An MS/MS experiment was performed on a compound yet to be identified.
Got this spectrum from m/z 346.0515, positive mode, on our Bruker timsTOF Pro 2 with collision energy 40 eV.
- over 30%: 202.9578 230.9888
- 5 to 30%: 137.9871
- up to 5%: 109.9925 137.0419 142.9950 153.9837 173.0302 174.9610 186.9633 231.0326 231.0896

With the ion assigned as [M+H]+, the free molecule has mass 346.0515 - 1.0073 = 345.0442.
Accurate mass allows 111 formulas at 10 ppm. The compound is C14H16ClNO5S (+1.3 ppm, 7 rings plus double bonds).
Main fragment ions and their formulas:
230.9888 C9H8ClO3S+, loss of C5H9NO2
202.9578 C7H4ClO3S+, loss of C7H13NO2
174.9610 C6H4ClO2S+, loss of C8H13NO3
Fragment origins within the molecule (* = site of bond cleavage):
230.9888 *C(=O)c1cc(S(=O)(=O)CC)ccc1Cl
202.9578 *C(=O)c1cc(S(*)(=O)=O)ccc1Cl
174.9610 *c1cc(S(*)(=O)=O)ccc1Cl
The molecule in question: 1-[2-chloro-5-(ethanesulfonyl)benzoyl]pyrrolidine-2-carboxylic acid (C14H16ClNO5S), SMILES CCS(=O)(=O)c1ccc(Cl)c(C(=O)N2CCCC2C(=O)O)c1.
